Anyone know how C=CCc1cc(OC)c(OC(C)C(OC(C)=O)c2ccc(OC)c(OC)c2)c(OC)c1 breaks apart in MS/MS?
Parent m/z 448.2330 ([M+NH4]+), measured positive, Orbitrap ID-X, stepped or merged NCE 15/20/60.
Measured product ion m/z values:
strong (>30%): 193.086
medium (5-30%): 105.070 118.042 133.065 150.068 165.091 371.186
weak (<5%): 79.054 103.054 107.049 124.052 135.081
